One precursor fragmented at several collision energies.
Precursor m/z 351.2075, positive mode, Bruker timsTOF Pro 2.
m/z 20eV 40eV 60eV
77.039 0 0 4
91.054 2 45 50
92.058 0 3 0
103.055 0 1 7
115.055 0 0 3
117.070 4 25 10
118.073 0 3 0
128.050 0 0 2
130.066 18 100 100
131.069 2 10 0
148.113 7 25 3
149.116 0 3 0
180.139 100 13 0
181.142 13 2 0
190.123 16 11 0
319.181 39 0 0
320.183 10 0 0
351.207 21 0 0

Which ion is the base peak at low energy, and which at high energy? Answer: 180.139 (C11H18NO+) and 130.066 (C9H8N+), respectively.
- Name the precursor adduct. [M+H]+
- What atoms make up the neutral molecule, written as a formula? C22H26N2O2
- Translate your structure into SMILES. COCC(Cc1ccccc1)N(C)C(=O)CCc1c[nH]c2ccccc12
- So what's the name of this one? 3-(1H-indol-3-yl)-N-(1-methoxy-3-phenylpropan-2-yl)-N-methylpropanamide
